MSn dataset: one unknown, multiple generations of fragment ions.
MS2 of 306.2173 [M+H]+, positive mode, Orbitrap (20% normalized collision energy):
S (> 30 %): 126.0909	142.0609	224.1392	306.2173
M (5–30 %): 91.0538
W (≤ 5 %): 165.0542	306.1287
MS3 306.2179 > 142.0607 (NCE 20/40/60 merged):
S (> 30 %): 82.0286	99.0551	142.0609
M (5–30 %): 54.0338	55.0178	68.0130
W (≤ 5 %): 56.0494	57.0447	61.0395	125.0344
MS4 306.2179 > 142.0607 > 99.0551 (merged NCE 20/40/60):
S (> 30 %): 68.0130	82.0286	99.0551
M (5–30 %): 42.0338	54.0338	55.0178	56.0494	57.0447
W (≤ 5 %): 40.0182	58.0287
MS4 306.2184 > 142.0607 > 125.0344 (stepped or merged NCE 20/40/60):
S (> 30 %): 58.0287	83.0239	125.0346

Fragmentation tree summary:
C17H28N3O2+ -(C12H20)-> C5H8N3O2+ -(CHNO)-> C4H7N2O+
C17H28N3O2+ -(C12H20)-> C5H8N3O2+ -(H3N)-> C5H5N2O2+
{"formula": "C17H27N3O2", "smiles": "CNc1cc(=O)n(C2CCCCC2)c(=O)n1C1CCCCC1"}
